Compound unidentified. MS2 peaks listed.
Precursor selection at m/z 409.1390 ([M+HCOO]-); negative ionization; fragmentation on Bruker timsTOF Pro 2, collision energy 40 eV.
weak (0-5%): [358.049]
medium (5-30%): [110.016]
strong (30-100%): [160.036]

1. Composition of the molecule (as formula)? C19H19F3N2O2
2. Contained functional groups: amide; benzene ring; trifluoromethyl
3. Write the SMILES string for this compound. CC(=O)NC(CC(=O)Nc1ccc(C(F)(F)F)cc1)c1ccc(C)cc1
